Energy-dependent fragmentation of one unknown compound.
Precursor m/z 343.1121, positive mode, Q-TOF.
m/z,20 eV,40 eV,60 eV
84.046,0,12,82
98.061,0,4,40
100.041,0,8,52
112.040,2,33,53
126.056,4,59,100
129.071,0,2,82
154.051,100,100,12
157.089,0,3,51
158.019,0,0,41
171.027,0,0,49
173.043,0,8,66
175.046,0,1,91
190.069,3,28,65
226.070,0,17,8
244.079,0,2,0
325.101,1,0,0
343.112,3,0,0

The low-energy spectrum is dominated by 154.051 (C7H8NO3+), the high-energy spectrum by 126.056 (C6H8NO2+).
1. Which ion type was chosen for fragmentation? [M+H]+
2. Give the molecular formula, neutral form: C18H18N2O3S
3. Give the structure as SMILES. Cc1ccsc1-c1cccc(NC(=O)CCN2C(=O)CCC2=O)c1
